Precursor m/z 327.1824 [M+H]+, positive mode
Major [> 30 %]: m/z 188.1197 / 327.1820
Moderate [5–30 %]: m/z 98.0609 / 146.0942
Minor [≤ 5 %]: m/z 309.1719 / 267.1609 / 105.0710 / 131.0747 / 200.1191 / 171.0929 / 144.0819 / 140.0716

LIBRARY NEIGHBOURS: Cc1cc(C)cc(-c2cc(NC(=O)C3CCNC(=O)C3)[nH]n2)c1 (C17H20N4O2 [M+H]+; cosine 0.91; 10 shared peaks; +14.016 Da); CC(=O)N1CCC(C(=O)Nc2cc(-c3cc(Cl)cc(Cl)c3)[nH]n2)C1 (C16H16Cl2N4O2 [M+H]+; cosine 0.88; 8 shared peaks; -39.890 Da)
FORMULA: C18H22N4O2
SMILES: CC(=O)N1CCC(C(=O)Nc2cc(-c3cc(C)cc(C)c3)n[nH]2)C1
INSTRUMENT: Bruker timsTOF Pro 2
COLLISION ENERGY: 20/40/60 eV combined
CCS: 185.2
